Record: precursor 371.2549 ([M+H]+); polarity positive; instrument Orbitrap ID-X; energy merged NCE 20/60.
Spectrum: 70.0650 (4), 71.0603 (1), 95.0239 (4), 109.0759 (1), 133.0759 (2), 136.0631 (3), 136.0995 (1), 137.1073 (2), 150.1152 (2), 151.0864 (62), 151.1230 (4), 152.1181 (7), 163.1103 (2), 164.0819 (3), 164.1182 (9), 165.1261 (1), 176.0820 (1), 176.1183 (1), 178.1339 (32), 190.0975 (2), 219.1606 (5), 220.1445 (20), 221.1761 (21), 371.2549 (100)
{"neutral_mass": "370.2481", "precursor_ion": "C20H31N6O+", "fragments": "221.1761 C12H21N4+, 220.1445 C12H18N3O+, 219.1606 C12H19N4+, 178.1339 C10H16N3+, 164.1182 C9H14N3+, 152.1181 C8H14N3+, 151.0864 C8H11N2O+, 95.0239 C4H3N2O+", "formula": "C20H30N6O", "rdbe": "9", "groups": "amide; piperazine; pyrazole; pyrimidine", "smiles": "Cc1cc(N2CCN(C(=O)c3cn[nH]c3C(C)(C)C)CC2)nc(C(C)C)n1"}
